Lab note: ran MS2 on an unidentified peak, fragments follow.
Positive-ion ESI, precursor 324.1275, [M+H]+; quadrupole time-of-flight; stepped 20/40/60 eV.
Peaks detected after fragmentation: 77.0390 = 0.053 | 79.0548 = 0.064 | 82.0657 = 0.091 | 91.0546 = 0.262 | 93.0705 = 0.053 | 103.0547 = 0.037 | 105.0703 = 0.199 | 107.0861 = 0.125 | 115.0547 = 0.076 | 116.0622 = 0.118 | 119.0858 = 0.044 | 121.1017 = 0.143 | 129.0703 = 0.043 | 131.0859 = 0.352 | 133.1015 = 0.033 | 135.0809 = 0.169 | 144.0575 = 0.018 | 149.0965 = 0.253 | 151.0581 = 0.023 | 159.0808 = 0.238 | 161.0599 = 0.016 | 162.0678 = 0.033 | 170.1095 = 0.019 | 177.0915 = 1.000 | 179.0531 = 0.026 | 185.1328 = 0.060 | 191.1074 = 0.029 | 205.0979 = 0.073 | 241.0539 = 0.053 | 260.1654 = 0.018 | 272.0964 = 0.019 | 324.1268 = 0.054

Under [M+H]+, neutral M equals 324.1275 - 1.0073 = 323.1202 Da.
Accurate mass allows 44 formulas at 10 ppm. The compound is C16H21NO4S (+3.4 ppm, 7 rings plus double bonds).
Fragment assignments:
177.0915 C11H13O2+, loss of C5H9NO2S
159.0808 C11H11O+, loss of C5H11NO3S
149.0965 C10H13O+, loss of C6H9NO3S
135.0809 C9H11O+, loss of C7H11NO3S
131.0859 C10H11+, loss of C6H11NO4S
121.1017 C9H13+, loss of C7H9NO4S
91.0546 C7H7+, loss of C9H15NO4S; benzyl/tropylium
Cleavage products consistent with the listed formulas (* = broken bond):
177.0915 *c1c(C)cc(C)c(CC(=O)O)c1C
159.0808 *C(=O)Cc1c(C)cc(C)c(*)c1C
131.0859 *Cc1c(C)cc(C)c(*)c1C
121.1017 *c1c(C)cc(C)c(*)c1C
Result: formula C16H21NO4S, SMILES CC#CCN(C)S(=O)(=O)c1c(C)cc(C)c(CC(=O)O)c1C
